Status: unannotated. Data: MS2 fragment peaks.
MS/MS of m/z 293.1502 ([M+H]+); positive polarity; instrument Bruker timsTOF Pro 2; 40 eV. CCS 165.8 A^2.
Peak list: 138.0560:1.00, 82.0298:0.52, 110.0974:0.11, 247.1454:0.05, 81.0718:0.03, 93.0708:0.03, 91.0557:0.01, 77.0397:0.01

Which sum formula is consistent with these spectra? C15H20N2O4. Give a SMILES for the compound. CCc1onc(C)c1C(=O)N1CC2CCCC2(C(=O)O)C1.
